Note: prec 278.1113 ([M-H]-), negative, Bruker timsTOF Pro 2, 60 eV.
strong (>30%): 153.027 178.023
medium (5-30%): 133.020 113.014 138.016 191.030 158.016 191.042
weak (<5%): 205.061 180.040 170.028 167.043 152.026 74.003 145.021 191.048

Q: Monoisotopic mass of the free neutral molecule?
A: 279.1183
Q: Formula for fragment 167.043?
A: C8H5F2N2-
Q: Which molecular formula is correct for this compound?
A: C14H15F2N3O
Q: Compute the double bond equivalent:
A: 8
Q: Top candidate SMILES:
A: Fc1cc2ncnc(NCC3CCCOC3)c2cc1F
